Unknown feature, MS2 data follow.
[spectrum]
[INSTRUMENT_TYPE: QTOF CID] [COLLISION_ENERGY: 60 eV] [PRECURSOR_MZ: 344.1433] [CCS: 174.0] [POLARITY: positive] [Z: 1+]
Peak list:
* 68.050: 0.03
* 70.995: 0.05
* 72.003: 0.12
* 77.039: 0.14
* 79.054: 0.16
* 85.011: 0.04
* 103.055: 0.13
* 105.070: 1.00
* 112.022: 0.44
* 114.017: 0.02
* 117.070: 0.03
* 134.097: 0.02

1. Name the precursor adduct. [M+H]+
2. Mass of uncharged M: 343.1354
3. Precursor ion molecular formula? C18H22N3O2S+
4. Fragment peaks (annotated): 112.022 C5H6NS+, 105.070 C8H9+, 79.054 C6H7+
5. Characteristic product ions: 77.039 = phenyl
6. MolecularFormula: C18H21N3O2S
7. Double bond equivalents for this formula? 10
8. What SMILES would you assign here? Cc1csc(CNC(=O)C2CC(=O)N(CCc3ccccc3)C2)n1
